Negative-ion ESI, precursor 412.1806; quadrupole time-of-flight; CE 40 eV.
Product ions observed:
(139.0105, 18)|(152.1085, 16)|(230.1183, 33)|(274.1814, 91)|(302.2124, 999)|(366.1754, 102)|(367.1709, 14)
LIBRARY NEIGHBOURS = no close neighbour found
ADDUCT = [M+HCOO]-
NEUTRAL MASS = 367.1817
FORMULA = C19H29NO4S
SMILES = CC(C)COc1ccc(C(C)(C)NC(=O)C2CCS(=O)(=O)CC2)cc1
